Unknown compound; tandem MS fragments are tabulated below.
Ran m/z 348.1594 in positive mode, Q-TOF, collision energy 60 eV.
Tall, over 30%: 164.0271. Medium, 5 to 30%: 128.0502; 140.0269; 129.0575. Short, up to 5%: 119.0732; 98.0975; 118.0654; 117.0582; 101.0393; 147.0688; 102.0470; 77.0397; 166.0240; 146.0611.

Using [M+H]+, the arithmetic 348.1594 - 1.0073 gives 347.1521 Da for M.
Mass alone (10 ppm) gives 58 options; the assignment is C17H22ClN5O, error +2.4 ppm, RDBE 9.
Formulas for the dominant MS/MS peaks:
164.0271 C9H7ClN+, loss of C8H16N4O
140.0269 C7H7ClN+, loss of C10H16N4O
129.0575 C9H7N+, loss of C8H16ClN4O
128.0502 C9H6N+, loss of C8H17ClN4O
Hit: 4-chloro-N-ethyl-2-{4-[(1H-1,2,3-triazol-1-yl)methyl]piperidine-1-carbonyl}aniline, C17H22ClN5O, CCNc1ccc(Cl)cc1C(=O)N1CCC(Cn2ccnn2)CC1
